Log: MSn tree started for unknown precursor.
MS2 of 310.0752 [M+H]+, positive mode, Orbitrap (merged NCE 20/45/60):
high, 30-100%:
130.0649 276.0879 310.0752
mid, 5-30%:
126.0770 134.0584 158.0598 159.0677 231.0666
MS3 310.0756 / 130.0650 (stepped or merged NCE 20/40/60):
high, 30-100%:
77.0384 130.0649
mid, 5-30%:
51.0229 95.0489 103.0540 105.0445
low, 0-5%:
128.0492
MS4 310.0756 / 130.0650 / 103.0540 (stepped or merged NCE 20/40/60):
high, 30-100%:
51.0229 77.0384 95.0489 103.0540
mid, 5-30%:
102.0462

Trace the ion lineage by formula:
C15H12N5OS+, minus C6H4N4OS gives C9H8N+, minus CHN gives C8H7+
Q: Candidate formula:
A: C15H11N5OS
Q: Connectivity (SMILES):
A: Oc1cc(CSc2ncnc3nc[nH]c23)c2ccccc2n1
